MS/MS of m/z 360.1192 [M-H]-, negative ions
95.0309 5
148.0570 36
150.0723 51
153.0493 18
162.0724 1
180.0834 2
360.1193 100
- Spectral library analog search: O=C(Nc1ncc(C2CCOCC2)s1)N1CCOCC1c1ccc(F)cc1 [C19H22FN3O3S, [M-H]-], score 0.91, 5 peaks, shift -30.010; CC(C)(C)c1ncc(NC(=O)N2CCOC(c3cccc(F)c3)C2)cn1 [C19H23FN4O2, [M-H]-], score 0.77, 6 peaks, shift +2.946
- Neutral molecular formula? C18H20FN3O2S
- Composition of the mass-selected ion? C18H19FN3O2S-
- Main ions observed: 153.0493 C7H9N2S-; 150.0723 C9H9FN-; 148.0570 C9H7FN-; 95.0309 C6H4F-
- RDBE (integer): 10
- Please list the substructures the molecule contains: urea, benzene ring, morpholine, thiazole, aryl fluoride
- Report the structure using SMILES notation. O=C(Nc1nc2c(s1)CCCC2)N1CCOCC1c1ccc(F)cc1
- Instrument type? Bruker timsTOF Pro 2
- Collision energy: 20/40/60 eV combined
- CCS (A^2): 191.7
